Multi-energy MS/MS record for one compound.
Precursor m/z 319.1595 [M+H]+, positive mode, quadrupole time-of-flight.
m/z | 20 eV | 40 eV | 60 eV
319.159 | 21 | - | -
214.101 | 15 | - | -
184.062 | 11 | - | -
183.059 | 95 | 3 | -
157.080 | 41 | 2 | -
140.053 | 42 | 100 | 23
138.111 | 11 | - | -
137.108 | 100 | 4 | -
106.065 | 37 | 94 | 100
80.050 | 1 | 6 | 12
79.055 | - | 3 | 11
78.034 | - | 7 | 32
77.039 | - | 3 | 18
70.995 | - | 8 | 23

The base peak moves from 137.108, C8H13N2+, at the lowest energy to 106.065, C7H8N+, at the highest.
{"fragments": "214.101 C9H16N3OS+, 183.059 C8H11N2OS+, 157.080 C7H13N2S+, 140.053 C7H10NS+, 137.108 C8H13N2+, 106.065 C7H8N+, 80.050 C5H6N+, 78.034 C5H4N+", "formula": "C16H22N4OS", "smiles": "CC(C)c1nc(CNC(=O)N(C)C(C)c2cccnc2)cs1", "name": "1-methyl-3-{[2-(propan-2-yl)-1,3-thiazol-4-yl]methyl}-1-[1-(pyridin-3-yl)ethyl]urea"}
